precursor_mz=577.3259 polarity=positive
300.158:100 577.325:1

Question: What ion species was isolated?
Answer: [2M+Na]+
Question: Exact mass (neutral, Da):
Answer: 277.1678
Question: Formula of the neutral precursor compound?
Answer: C16H23NO3
Question: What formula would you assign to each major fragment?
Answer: 300.158 C16H23NNaO3+
Question: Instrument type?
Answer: Bruker timsTOF Pro 2
Question: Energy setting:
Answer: 20/40/60 eV combined
Question: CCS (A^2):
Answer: 241.0
